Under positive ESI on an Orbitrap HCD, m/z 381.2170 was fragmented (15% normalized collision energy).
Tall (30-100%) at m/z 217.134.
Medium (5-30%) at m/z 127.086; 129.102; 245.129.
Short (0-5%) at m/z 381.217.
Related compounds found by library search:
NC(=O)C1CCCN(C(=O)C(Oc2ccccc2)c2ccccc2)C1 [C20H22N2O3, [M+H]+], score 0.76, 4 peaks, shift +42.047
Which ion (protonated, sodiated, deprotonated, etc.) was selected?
[M+H]+
Write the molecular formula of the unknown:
C23H28N2O3
Which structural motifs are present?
amide, benzene ring, piperidine
Give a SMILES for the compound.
CC(C)c1cccc(OC(C(=O)N2CCC(C(N)=O)CC2)c2ccccc2)c1
